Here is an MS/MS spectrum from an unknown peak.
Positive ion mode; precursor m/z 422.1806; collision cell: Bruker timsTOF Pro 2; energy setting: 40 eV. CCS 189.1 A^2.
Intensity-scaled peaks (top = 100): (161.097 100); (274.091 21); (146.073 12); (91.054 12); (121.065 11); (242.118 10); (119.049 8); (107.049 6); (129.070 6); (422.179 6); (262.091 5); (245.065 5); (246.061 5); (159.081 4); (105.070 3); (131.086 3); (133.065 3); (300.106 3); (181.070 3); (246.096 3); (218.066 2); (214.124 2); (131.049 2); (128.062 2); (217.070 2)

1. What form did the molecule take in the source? [M+H]+
2. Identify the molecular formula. C20H22F3N5O2
3. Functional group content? methoxy, tertiary amine, benzene ring, pyrrolidine, pyrimidine, trifluoromethyl
4. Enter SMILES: CCOc1cc(CN2CCCC2c2cccc(OC)c2)nc2nc(C(F)(F)F)nn12
